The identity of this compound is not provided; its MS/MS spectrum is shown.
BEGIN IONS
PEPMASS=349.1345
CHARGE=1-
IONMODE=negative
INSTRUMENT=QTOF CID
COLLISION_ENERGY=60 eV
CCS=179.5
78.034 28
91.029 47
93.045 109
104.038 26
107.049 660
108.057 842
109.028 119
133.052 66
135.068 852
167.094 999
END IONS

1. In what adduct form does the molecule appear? [M-H]-
2. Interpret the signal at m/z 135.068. C6H7N4-
3. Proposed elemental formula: C16H22N4O3S
4. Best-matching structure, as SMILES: COC1CN(S(=O)(=O)Cc2ccc(C)c(C)c2)CC1c1c[nH]nn1
5. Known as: 4-[(3S,4S)-1-[(3,4-dimethylphenyl)methanesulfonyl]-4-methoxypyrrolidin-3-yl]-1H-1,2,3-triazole
